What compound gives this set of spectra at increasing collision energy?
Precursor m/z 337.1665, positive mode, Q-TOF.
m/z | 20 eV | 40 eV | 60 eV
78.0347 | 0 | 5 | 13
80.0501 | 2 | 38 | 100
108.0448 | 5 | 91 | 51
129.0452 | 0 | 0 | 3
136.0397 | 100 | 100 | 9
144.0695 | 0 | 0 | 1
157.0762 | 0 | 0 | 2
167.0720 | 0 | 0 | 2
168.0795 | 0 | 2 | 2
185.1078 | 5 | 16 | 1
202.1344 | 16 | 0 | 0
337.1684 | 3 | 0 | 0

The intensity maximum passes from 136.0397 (C7H6NO2+) at low energy to 80.0501 (C5H6N+) at high energy.
{"adduct": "[M+H]+", "formula": "C19H20N4O2", "smiles": "N#Cc1ccccc1N1CCCC(NC(=O)Cn2ccccc2=O)C1", "name": "N-[1-(2-cyanophenyl)piperidin-3-yl]-2-(2-oxo-1,2-dihydropyridin-1-yl)acetamide"}
